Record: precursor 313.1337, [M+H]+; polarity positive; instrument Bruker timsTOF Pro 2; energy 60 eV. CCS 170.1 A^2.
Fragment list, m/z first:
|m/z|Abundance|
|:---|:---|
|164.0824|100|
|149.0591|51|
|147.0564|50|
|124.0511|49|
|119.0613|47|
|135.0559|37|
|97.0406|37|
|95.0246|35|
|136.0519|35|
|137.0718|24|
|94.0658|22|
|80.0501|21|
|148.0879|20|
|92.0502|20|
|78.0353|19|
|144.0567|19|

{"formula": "C13H20N4O3S", "smiles": "CNS(=O)(=O)C1CCN(c2nccnc2OC2CCC2)C1"}
